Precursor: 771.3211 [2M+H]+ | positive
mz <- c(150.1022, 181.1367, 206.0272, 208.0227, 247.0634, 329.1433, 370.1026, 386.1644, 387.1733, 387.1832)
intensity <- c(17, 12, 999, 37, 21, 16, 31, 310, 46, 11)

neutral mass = 385.1572
formula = C19H23N5O2S
smiles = Cc1ccc(-c2nc(C)c(C(=O)N(C)Cc3nnc4n3CCCCC4)s2)o1
instrument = Bruker timsTOF Pro 2
collision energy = 60 eV
ccs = 272.0
